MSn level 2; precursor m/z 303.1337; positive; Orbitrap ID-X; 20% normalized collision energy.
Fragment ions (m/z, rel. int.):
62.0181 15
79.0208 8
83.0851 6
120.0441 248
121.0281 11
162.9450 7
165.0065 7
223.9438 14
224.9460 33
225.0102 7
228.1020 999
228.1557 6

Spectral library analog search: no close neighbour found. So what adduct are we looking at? [M+H]+. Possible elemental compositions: C16H18N2O4 (-0.8 ppm), C10H19N6O3P (+2.6 ppm), C9H24ClN4O3P (-3.4 ppm); 18 CHNOPSFCl formulas within 5 ppm. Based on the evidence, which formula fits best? C16H18N2O4. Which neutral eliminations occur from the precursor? C2H5NO2 (glycine) to 228.1020. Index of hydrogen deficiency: 9. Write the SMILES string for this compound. c1(C(=O)NCC(=O)O)ccc(NC(=O)CC2C=CCC2)cc1.
